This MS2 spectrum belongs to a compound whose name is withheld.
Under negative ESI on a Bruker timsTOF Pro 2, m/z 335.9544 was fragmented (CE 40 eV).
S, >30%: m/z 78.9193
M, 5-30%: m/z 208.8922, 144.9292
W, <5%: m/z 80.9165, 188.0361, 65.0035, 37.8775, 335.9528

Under [M-H]-, neutral M equals 335.9544 + 1.0073 = 336.9617 Da.
Elemental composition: C10H12BrNO5S, -0.8 ppm, RDBE 5.
Which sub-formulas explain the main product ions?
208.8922 C4H2BrO3S-, loss of C6H9NO2
144.9292 C4H2BrO-, loss of C6H9NO4S
78.9193 Br-, loss of C10H11NO5S; bromide
It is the C10H12BrNO5S compound drawn as CC1(C(=O)O)CCCN1S(=O)(=O)c1ccc(Br)o1.
